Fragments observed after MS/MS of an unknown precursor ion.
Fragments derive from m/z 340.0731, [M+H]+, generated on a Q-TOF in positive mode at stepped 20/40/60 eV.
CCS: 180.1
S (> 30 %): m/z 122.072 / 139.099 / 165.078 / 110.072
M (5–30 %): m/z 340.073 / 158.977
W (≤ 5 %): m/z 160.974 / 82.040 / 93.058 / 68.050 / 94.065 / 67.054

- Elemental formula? C14H15Cl2N5O
- Structure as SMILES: O=C(NCc1ccc(Cl)cc1Cl)NCc1nnc2n1CCC2
